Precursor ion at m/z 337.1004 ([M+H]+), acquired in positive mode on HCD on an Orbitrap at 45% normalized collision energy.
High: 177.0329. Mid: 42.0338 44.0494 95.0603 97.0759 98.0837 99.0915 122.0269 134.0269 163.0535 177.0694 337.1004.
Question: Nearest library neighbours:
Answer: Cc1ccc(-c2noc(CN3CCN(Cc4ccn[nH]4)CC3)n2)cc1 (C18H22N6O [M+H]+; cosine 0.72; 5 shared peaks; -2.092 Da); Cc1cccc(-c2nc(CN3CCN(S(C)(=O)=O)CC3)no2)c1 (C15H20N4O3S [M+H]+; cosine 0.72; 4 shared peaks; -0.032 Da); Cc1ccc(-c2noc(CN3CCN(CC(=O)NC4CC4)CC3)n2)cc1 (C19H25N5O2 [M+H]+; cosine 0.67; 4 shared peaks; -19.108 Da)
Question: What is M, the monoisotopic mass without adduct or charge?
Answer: 336.0926
Question: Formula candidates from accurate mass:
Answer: C11H20N4O4S2 (+1.6 ppm), C8H21FN4O5S2 (-1.8 ppm), C19H13F5 (-1.8 ppm), C13H21ClF4OS (-1.9 ppm), C15H19ClF2O4 (-2.6 ppm); 44 CHNOPSFCl formulas within 5 ppm
Question: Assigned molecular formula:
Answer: C11H20N4O4S2
Question: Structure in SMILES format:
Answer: Cc1nc(S(=O)(=O)N2CCCN(S(C)(=O)=O)CC2)cn1C
